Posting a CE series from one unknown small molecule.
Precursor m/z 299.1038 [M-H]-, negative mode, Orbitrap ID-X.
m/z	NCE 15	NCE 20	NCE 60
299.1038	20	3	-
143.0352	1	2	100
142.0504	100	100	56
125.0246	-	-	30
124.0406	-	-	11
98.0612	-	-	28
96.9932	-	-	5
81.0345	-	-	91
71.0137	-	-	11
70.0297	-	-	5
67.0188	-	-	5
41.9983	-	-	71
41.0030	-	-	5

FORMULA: C16H16N2O4
SMILES: O=C(O)C1CCC1C(=O)NCc1c[nH]c(=O)c2ccccc12
NAME: rac-(1R,2R)-2-{[(1-oxo-1,2-dihydroisoquinolin-4-yl)methyl]carbamoyl}cyclobutane-1-carboxylic acid
